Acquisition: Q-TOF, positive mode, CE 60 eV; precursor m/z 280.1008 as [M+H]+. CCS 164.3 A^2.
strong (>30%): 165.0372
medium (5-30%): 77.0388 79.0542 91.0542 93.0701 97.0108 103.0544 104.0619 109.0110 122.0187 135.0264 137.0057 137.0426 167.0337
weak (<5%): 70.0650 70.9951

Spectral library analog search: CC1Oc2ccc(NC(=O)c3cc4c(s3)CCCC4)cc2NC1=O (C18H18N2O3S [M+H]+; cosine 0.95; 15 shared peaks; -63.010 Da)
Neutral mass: 279.0929
Candidate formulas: C7H17N7OS2 (-0.3 ppm), C14H17NO3S (+2.2 ppm), C9H12F3N5O2 (-2.8 ppm), C10H17NO8 (-6.8 ppm); 24 CHNOPSFCl formulas within 10 ppm
What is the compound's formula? C14H17NO3S
Top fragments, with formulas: 165.0372 C9H9OS+, 137.0426 C8H9S+, 137.0057 C7H5OS+, 135.0264 C8H7S+, 122.0187 C7H6S+, 109.0110 C6H5S+, 97.0108 C5H5S+
Inferred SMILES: O=C(O)C1CCN(C(=O)c2cc3c(s2)CCCC3)C1
State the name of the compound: 1-(4,5,6,7-tetrahydro-1-benzothiophene-2-carbonyl)pyrrolidine-3-carboxylic acid
